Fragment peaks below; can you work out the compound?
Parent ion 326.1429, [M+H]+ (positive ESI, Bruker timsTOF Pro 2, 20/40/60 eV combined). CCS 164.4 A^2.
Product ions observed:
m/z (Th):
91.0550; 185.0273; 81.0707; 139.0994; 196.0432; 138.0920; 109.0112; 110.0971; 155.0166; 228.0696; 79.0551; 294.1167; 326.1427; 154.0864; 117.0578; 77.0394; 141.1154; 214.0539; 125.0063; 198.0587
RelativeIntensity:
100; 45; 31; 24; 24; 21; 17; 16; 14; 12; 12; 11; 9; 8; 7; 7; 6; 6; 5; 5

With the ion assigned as [M+H]+, the free molecule has mass 326.1429 - 1.0073 = 325.1356.
Note: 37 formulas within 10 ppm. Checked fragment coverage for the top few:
C14H17F2N5O2 +1.8 ppm, 94%
C16H23NO4S +2.6 ppm, 100%
C17H16FN5O +5.3 ppm, 94%
C10H24N5O3PS +5.8 ppm, 93%
C9H20FN7O3S +7.3 ppm, 93%
Final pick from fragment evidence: C16H23NO4S, at +2.6 ppm, RDBE 6.
Main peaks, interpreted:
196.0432 C9H10NO2S+, loss of C7H14O2
185.0273 C8H9O3S+, loss of C8H15NO
155.0166 C7H7O2S+, loss of C9H17NO2
139.0994 C8H13NO+, loss of C8H11O3S
138.0920 C8H12NO+, loss of C8H12O3S
110.0971 C7H12N+, loss of C9H12O4S
109.0112 C6H5S+, loss of C10H19NO4
91.0550 C7H7+, loss of C9H17NO4S; benzyl/tropylium
81.0707 C6H9+, loss of C10H15NO4S
Substructures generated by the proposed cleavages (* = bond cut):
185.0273 *S(=O)(=O)c1ccccc1COC
155.0166 *Cc1ccccc1S(*)(=O)=O
139.0994 *N1CCOCC2(CCC2)C1
138.0920 *N1CCOCC2(CCC2)C1
Match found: C16H23NO4S / COCc1ccccc1S(=O)(=O)N1CCOCC2(CCC2)C1
